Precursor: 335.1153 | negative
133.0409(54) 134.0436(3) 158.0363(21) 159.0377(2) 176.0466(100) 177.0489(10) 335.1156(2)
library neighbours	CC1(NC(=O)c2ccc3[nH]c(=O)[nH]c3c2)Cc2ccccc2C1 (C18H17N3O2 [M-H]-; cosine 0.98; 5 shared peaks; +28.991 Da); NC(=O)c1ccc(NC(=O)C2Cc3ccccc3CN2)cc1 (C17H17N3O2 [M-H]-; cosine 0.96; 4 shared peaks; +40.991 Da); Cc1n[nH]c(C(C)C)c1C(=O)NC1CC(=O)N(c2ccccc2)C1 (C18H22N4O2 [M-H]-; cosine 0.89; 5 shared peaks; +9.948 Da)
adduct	[M-H]-
neutral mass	336.1222
candidate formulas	C18H16N4O3 (+1.0 ppm), C12H22Cl2N6O (-1.9 ppm), C12H21ClN4O5 (+7.5 ppm); 69 CHNOPSFCl formulas within 10 ppm
formula	C18H16N4O3
fragments	176.0466 C8H6N3O2-, 158.0363 C8H4N3O-, 133.0409 C7H5N2O-
rdbe	13
smiles	O=C(NC1CC(=O)N(c2ccccc2)C1)c1ccc2[nH]c(=O)[nH]c2c1
instrument	Bruker timsTOF Pro 2
collision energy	40 eV
ccs	192.3
